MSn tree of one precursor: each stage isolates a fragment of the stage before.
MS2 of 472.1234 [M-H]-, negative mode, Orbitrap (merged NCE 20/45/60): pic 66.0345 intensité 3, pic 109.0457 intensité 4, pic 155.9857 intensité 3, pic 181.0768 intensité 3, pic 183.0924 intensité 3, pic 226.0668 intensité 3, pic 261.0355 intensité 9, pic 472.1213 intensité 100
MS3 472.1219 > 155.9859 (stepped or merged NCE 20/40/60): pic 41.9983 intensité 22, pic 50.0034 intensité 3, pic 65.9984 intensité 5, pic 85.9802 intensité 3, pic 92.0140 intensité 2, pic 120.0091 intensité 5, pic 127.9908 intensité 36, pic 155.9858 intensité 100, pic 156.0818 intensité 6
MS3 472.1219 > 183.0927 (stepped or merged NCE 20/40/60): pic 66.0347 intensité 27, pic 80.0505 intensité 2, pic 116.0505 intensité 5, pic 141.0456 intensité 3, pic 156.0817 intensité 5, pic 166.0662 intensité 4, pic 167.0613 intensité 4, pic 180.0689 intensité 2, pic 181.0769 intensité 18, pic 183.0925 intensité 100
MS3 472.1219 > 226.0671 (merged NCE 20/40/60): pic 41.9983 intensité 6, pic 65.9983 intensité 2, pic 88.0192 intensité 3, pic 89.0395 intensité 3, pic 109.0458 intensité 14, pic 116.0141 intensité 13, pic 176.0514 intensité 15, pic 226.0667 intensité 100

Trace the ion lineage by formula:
C27H20ClFN3O2- -(C15H9ClFNO2)-> C12H11N2-
C27H20ClFN3O2- -(C13H11ClN2O)-> C14H9FNO-
FORMULA: C27H21ClFN3O2
CLASS: Benzene and substituted derivatives / Anilides
SMILES: Cc1ccc(F)cc1C(=O)Nc1ccc(C(=O)N2Cc3cccn3Cc3ccccc32)c(Cl)c1
NAME: Lixivaptan
